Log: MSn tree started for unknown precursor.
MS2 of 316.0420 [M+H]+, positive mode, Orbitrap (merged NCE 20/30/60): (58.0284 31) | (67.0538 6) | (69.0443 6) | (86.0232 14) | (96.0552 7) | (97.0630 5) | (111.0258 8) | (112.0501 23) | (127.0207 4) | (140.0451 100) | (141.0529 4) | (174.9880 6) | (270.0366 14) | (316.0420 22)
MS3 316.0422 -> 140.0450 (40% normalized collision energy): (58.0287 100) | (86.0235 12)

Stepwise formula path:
C11H14N3O4S2+ -(C6H8O2S2)-> C5H6N3O2+
Question: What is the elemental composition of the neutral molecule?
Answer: C11H13N3O4S2
Question: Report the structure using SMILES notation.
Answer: Cc1cc(S(=O)(=O)Nc2cnn(CC(=O)O)c2)c(C)s1
